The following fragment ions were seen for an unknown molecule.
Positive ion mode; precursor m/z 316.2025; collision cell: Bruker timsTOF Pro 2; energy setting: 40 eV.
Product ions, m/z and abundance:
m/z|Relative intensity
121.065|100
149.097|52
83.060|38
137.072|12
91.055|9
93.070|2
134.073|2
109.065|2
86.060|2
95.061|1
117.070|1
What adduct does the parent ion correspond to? [M+H]+
Candidate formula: C18H25N3O2
Report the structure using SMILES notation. COc1ccc(CC(C)N(C)C(=O)CCn2cc(C)cn2)cc1
